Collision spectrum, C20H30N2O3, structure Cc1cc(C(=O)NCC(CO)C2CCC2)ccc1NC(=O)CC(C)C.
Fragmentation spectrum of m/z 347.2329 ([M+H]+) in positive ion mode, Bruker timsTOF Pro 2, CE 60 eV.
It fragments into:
Tall (> 30 %): m/z 106.0660, 134.0606
Medium (5–30 %): m/z 77.0395, 79.0551
Short (≤ 5 %): m/z 135.0450
Collision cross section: 197.5
